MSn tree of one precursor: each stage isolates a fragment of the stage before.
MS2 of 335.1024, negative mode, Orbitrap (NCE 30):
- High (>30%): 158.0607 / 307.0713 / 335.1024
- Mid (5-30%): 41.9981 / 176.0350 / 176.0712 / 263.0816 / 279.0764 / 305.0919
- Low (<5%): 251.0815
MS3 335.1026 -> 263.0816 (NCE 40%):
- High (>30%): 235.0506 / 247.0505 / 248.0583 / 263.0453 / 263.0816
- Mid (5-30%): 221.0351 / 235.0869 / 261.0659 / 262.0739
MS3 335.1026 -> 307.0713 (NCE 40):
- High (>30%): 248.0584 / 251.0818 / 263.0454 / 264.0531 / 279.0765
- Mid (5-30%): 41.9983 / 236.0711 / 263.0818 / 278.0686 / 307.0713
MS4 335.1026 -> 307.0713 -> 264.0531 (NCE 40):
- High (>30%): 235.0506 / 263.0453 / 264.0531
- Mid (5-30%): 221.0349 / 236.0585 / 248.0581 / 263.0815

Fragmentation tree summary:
C19H15N2O4- -(C3H4O2)-> C16H11N2O2-
C19H15N2O4- -(C2H4)-> C17H11N2O4- -(C2H3O)-> C15H8N2O3-
{"adduct": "[M-H]-", "formula": "C19H16N2O4", "smiles": "Cn1cc(C(=O)Nc2ccc3c(c2)OCCO3)c2ccccc2c1=O", "name": "CeMMEC1"}
